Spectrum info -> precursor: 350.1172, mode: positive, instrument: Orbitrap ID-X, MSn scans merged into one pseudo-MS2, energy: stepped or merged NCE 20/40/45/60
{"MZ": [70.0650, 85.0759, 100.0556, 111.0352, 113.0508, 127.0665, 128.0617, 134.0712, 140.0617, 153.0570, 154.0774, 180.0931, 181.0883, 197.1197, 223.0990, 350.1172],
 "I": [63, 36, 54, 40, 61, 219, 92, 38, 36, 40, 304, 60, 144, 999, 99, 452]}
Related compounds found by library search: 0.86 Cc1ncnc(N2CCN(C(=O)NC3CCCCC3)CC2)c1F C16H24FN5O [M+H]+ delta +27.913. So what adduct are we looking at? [M+H]+. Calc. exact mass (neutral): 349.1106. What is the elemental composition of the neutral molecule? C16H17ClFN5O. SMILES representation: Cc1ncnc(N2CCN(C(=O)Nc3ccccc3Cl)CC2)c1F.
